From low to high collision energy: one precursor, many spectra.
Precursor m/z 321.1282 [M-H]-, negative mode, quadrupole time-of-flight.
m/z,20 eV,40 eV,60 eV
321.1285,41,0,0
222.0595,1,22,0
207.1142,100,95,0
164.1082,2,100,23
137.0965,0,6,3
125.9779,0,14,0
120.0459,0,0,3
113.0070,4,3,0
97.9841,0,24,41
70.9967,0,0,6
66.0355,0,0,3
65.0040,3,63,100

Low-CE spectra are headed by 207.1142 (C11H15N2O2-); high-CE spectra are headed by 65.0040 (C4HO-).
Composition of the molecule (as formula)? C16H22N2O3S
Report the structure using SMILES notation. C=CCNC(=O)C1(NC(=O)c2ccc(SC)o2)CCCCC1
